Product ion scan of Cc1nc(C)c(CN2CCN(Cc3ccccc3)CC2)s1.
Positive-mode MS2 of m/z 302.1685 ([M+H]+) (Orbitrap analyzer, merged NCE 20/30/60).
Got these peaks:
s above 30% of base peak:
126.0371
m 5-30%:
85.0106 91.0542 175.1229 177.1385 302.1678
w below 5%:
62.0182
